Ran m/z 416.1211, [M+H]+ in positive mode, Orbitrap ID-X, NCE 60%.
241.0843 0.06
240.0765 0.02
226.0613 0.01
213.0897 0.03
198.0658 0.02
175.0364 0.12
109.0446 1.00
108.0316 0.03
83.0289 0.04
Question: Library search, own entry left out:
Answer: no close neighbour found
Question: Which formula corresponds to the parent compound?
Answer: C21H16F3N3O3
Question: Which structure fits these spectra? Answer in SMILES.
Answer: c1cn(Cc2ccccc2OC(F)(F)F)c(=O)c2cc(-c3cccc(OC)c3)nn12
